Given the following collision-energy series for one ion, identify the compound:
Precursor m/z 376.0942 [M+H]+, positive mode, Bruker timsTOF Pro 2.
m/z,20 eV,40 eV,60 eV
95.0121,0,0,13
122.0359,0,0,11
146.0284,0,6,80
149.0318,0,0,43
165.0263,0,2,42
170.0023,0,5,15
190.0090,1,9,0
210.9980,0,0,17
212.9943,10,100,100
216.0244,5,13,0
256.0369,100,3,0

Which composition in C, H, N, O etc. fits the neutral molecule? C15H16F3N3O3S
Structure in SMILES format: Cn1cc(S(=O)(=O)N2CCOCC2c2ccccc2)c(C(F)(F)F)n1
